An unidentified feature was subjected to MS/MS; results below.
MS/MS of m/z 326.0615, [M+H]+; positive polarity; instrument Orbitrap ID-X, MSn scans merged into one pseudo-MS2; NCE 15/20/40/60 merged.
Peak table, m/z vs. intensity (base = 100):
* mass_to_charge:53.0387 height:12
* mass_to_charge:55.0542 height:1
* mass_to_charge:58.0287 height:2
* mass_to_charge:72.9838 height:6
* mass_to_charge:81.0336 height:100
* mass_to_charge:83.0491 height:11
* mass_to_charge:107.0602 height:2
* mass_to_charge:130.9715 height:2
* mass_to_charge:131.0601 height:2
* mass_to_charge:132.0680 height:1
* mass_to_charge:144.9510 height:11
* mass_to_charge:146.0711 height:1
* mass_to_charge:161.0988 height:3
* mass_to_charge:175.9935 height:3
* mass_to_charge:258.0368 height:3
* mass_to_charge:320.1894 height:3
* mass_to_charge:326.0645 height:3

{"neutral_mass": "325.0539", "precursor_ion": "C15H17ClNO3S+", "fragments": "144.9510 C5H2ClOS+, 83.0491 C5H7O+, 81.0336 C5H5O+, 53.0387 C4H5+", "formula": "C15H16ClNO3S", "rdbe": "8", "groups": "amide, furan, thiophene, aryl chloride", "smiles": "N(Cc1ccco1)(C(=O)c1ccc(Cl)s1)C1CCOCC1"}
